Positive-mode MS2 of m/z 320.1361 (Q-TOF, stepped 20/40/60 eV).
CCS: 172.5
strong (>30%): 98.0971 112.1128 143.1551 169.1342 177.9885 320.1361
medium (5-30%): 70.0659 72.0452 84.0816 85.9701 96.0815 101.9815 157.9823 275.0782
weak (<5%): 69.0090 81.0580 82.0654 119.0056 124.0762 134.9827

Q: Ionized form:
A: [M+H]+
Q: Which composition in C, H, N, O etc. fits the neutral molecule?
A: C12H19F2N5OS
Q: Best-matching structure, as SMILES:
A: CN(CC1(N(C)C)CCC1)C(=O)Nc1nnc(C(F)F)s1
